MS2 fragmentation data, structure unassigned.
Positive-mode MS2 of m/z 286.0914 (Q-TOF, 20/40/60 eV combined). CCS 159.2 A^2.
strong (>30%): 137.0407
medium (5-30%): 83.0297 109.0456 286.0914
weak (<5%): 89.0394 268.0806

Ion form [M+H]+; neutral M computed as 286.0914 - 1.0073 = 285.0841.
We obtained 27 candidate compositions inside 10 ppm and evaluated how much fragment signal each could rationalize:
C11H10F3N5O +1.3 ppm, 100%
C13H16FNO3S +2.2 ppm, 100%
C8H11F4N5O2 -2.7 ppm, 100%
Coverage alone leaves C13H16FNO3S and C11H10F3N5O tied. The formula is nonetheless C13H16FNO3S (+2.2 ppm, RDBE 6).
The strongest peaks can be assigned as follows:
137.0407 C8H6FO+, loss of C5H11NO2S
109.0456 C7H6F+, loss of C6H11NO3S; fluorobenzyl
Substructure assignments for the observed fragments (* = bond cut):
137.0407 *C(=O)c1ccc(C)cc1F
109.0456 *c1ccc(C)cc1F
Record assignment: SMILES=Cc1ccc(C(=O)NCC2CCCS2(=O)=O)c(F)c1; formula=C13H16FNO3S
